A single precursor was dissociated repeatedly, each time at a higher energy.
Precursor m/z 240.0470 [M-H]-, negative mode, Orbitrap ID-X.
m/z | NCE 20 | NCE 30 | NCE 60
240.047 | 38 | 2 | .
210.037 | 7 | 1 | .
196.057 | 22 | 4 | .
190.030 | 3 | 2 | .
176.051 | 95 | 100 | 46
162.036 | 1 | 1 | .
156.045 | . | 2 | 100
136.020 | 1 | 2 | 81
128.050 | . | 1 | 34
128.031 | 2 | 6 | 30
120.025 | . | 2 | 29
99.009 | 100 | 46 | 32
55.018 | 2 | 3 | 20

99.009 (C4H3O3-) rules the low-energy spectrum, and 156.045 (C10H6NO-) rules the high-energy one.
{"fragments": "196.057 C10H8F2NO-, 176.051 C10H7FNO-, 156.045 C10H6NO-, 136.020 C7H3FNO-, 128.031 C6H4F2N-, 120.025 C7H3FN-, 99.009 C4H3O3-, 55.018 C3H3O-", "formula": "C11H9F2NO3", "smiles": "O=C(O)C1CC(=O)N(c2ccc(F)cc2F)C1", "name": "1-(2,4-difluorophenyl)-5-oxopyrrolidine-3-carboxylic acid"}
